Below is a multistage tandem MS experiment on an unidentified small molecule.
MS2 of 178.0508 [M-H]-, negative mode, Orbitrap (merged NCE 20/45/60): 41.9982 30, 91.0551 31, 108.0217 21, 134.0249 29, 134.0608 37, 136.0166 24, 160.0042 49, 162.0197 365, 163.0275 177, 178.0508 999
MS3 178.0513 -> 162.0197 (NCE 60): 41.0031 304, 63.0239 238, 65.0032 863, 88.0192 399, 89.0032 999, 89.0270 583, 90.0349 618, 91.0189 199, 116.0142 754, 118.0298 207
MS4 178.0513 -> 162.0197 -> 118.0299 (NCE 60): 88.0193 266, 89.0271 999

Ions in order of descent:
C9H8NO3- -(CH4)-> C8H4NO3- -(CO2)-> C7H4NO-
Formula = C9H9NO3
Smiles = CC1NC(=O)c2cc(O)cc(O)c21
